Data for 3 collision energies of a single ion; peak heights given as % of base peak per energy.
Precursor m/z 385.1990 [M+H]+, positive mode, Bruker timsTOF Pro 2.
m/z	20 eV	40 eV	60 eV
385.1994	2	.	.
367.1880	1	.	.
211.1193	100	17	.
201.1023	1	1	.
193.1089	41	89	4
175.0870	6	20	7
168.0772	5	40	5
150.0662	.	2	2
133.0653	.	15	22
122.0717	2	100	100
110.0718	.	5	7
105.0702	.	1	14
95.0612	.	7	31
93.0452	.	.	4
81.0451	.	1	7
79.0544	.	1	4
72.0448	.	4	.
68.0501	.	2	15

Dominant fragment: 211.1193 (C9H15N4O2+) at low energy, 122.0717 (C6H8N3+) at high energy.
FRAGMENTS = 211.1193 C9H15N4O2+; 193.1089 C9H13N4O+; 175.0870 C10H11N2O+; 168.0772 C7H10N3O2+; 122.0717 C6H8N3+; 105.0702 C8H9+; 95.0612 C5H7N2+; 68.0501 C4H6N+
FORMULA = C19H24N6O3
SMILES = Cc1ccc(-c2nnc(C(C)Nc3cnn(CC(=O)NCCO)c3)o2)cc1C
